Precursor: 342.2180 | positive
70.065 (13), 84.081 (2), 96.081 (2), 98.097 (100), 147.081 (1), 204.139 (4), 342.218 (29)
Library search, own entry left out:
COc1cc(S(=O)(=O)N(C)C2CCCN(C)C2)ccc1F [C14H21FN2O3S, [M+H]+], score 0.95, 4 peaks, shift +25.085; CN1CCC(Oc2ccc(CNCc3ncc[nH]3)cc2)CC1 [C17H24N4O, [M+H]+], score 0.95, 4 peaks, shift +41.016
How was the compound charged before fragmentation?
[M+H]+
What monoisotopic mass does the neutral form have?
341.2103
State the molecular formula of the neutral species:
C20H27N3O2
Which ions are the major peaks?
204.139 C13H18NO+, 98.097 C6H12N+, 70.065 C4H8N+
Suggested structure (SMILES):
CN1CCC(Oc2ccc(CNC(=O)C3(C#N)CCCC3)cc2)CC1
Instrument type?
Bruker timsTOF Pro 2
Energy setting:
40 eV
CCS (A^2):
192.7
